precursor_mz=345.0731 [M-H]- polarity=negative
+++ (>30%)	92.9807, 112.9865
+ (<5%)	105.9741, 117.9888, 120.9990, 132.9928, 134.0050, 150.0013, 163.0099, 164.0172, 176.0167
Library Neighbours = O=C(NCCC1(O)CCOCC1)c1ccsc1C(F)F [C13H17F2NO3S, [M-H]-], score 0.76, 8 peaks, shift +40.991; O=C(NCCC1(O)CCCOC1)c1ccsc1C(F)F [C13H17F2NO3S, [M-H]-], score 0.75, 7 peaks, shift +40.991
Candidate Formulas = C14H16F2N2O4S (+1.4 ppm), C8H20FN6O2PS2 (-2.0 ppm), C10H21ClFN4O2PS (+2.4 ppm), C13H19Cl2F3N2O (-6.6 ppm), C19H16ClFO3 (+9.2 ppm); 111 CHNOPSFCl formulas within 10 ppm
Formula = C14H16F2N2O4S
Fragments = 132.9928 C5H3F2S-, 112.9865 C5H2FS-, 92.9807 C5HS-
Smiles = C(C(=O)O)N1CCCCC(NC(=O)c2cscc2C(F)F)C1=O
Instrument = Bruker timsTOF Pro 2
Collision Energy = 60 eV
Ccs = 175.9
